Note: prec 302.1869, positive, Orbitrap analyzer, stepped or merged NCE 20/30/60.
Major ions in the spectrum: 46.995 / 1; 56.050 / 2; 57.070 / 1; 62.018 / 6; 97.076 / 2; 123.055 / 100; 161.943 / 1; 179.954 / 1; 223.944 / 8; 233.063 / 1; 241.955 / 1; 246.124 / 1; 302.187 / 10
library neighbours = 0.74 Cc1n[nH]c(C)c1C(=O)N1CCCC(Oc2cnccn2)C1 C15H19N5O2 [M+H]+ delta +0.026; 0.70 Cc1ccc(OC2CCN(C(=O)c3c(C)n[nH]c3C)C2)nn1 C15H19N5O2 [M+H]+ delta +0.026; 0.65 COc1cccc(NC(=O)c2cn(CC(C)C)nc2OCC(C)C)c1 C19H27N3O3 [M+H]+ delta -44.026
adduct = [M+H]+
neutral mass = 301.1790
formula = C17H23N3O2
smiles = COc1ccc(C(C)(C)C)cc1NC(=O)c1cnn(C)c1C
name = N-(5-tert-butyl-2-methoxyphenyl)-1,5-dimethyl-1H-pyrazole-4-carboxamide
